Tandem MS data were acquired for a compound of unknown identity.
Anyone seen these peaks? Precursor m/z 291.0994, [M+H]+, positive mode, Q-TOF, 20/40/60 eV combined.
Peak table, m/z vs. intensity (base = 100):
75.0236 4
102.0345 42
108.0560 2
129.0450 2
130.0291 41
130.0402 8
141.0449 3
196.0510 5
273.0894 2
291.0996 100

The [M+H]+ assignment implies a neutral mass of 291.0994 - 1.0073 = 290.0921 Da.
Neutral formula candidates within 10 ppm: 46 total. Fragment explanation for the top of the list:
C15H10N6O +1.8 ppm, 97%
C12H11FN6O2 -2.2 ppm, 97%
C13H15N4O2P -3.9 ppm, 98%
C14H15ClN4O -4.5 ppm, 90%
Equal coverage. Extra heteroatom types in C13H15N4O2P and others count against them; C15H10N6O stands (+1.8 ppm, RDBE 14).
Fragment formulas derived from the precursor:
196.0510 C11H6N3O+, loss of C4H5N3
130.0402 C7H4N3+, loss of C8H7N3O
130.0291 C8H4NO+, loss of C7H7N5
102.0345 C7H4N+, loss of C8H7N5O
75.0236 C6H3+, loss of C9H8N6O
Hence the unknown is C(=O)(Nc1cnn(-c2ncccn2)c1)c1ccc(C#N)cc1, corresponding to C15H10N6O.
